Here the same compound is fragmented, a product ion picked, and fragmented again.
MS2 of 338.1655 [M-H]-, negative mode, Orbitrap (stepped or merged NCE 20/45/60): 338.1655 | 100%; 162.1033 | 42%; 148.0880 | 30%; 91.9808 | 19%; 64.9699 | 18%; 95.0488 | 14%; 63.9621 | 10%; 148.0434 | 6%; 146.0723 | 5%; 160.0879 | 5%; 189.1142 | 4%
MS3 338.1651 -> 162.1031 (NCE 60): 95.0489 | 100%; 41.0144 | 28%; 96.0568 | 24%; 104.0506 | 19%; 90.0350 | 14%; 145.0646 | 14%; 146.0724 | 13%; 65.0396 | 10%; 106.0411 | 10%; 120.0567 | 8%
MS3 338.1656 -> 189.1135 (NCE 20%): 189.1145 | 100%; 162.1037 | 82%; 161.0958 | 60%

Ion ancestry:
C15H24N5O2S- -(C6H12N2O2S)-> C9H12N3-
C15H24N5O2S- -(C5H11NO2S)-> C10H13N4-
Formula: C15H25N5O2S
Smiles: C1(c2n[nH]c(C)n2)CN(S(=O)(=O)N2CCCCC2)CC1C1CC1
